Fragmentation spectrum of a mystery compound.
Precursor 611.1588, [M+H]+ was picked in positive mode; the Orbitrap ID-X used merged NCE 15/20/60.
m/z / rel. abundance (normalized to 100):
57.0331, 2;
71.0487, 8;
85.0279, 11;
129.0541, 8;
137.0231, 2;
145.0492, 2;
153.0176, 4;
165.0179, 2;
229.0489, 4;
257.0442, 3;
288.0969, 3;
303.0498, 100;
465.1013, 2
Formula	C27H30O16
Smiles	CC1OC(OCC2OC(Oc3c(-c4ccc(O)c(O)c4)oc4cc(O)cc(O)c4c3=O)C(O)C(O)C2O)C(O)C(O)C1O
Name	RUTIN
Reported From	Hypericum perforatum, Styphnolobium japonicum, Vitis vinifera, Ginkgo biloba, among others
